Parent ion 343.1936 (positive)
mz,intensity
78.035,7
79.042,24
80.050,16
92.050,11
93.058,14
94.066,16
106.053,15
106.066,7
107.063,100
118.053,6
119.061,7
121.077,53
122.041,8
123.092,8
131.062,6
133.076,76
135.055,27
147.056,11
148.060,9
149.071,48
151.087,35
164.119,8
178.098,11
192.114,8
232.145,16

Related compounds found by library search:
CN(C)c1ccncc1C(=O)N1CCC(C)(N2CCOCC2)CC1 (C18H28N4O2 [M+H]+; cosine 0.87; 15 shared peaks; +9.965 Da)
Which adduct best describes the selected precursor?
[M+H]+
Neutral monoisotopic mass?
342.1856
Candidate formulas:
C19H23FN4O (+2.1 ppm), C11H27FN6O3S (+4.0 ppm), C20H32Cl2 (-5.2 ppm); 42 CHNOPSFCl formulas within 10 ppm
State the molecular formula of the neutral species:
C19H23FN4O
Q: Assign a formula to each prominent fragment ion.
232.145 C13H18N3O+; 151.087 C8H11N2O+; 149.071 C8H9N2O+; 135.055 C7H7N2O+; 133.076 C8H9N2+; 94.066 C6H8N+; 92.050 C6H6N+; 80.050 C5H6N+
Neutral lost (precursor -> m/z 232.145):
C6H6FN
Which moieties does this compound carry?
amide, aniline nitrogen, benzene ring, pyridine, piperidine, aryl fluoride
Enter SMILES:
CN(C)c1ccncc1C(=O)N1CCC(Nc2ccc(F)cc2)CC1
MS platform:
Bruker timsTOF Pro 2
Energy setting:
60 eV
Collision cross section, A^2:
188.7
